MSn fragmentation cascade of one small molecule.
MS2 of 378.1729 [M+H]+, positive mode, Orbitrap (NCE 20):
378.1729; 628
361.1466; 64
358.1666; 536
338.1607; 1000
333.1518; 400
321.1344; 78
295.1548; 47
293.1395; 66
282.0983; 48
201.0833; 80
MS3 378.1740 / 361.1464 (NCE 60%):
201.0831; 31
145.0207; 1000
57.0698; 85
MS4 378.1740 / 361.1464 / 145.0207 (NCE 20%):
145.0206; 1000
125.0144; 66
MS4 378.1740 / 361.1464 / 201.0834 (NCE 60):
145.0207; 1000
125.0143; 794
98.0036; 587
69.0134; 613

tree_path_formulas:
C18H22F2N5O2+, minus H3N gives C18H19F2N4O2+, minus C13H16N2O gives C5H3F2N2O+
C18H22F2N5O2+, minus H3N gives C18H19F2N4O2+, minus C9H8N2O gives C9H11F2N2O+
{"formula": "C18H21F2N5O2", "smiles": "CC(C)Cn1ncc(C(=O)Nc2ccc3c(c2)CCN3C(N)=O)c1C(F)F"}
